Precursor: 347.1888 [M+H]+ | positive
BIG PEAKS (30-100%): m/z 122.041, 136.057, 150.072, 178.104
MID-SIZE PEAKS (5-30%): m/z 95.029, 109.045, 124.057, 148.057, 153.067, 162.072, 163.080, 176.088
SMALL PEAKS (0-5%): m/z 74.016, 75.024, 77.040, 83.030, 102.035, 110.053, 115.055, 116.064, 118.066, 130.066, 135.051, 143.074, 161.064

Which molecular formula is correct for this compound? C18H23FN4O2. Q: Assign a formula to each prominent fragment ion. 178.104 C11H13FN+, 136.057 C8H7FN+, 122.041 C7H5FN+. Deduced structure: COCCn1ccc(C(=O)NC2CCCN(c3ccccc3F)C2)n1. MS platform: Bruker timsTOF Pro 2. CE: 60 eV.
